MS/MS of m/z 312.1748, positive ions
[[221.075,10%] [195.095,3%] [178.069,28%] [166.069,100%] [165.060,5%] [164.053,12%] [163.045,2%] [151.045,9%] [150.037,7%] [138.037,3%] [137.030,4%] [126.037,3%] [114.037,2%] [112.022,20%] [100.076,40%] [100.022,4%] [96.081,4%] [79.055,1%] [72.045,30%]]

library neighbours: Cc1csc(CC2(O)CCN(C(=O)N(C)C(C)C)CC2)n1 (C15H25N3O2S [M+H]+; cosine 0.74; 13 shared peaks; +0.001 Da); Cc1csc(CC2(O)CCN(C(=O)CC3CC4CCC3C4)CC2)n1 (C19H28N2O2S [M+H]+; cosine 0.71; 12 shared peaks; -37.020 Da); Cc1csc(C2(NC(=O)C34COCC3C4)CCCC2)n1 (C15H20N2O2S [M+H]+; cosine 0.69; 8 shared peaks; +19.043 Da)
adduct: [M+H]+
formula: C15H25N3O2S
fragments: 178.069 C10H12NS+; 166.069 C9H12NS+; 112.022 C5H6NS+; 100.076 C5H10NO+; 72.045 C3H6NO+
smiles: CCN(CC)C(=O)N1CCC(O)(Cc2nc(C)cs2)CC1
instrument: Bruker timsTOF Pro 2
collision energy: 40 eV
ccs: 168.7
